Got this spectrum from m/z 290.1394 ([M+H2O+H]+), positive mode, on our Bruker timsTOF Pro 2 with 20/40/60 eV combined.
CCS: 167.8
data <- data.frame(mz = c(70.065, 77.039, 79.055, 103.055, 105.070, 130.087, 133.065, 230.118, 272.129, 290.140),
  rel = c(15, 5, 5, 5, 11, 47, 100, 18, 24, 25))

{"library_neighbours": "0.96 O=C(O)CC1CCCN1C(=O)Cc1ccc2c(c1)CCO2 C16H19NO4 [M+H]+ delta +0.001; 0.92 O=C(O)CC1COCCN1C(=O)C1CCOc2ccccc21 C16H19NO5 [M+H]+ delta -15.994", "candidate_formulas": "C13H18FNO4 (-1.6 ppm), C8H19ClFN5O2 (+1.6 ppm), C16H17NO3 (+2.6 ppm), C10H19F2NO5 (-5.8 ppm), C11H18ClN5O (+5.8 ppm); 20 CHNOPSFCl formulas within 10 ppm", "formula": "C16H17NO3", "neutral_losses": "H2O (water) to 272.129", "groups": "carboxylic acid; amide; benzene ring", "smiles": "O=C(O)c1ccc2c(c1)CCN2C(=O)C1CC=CCC1"}
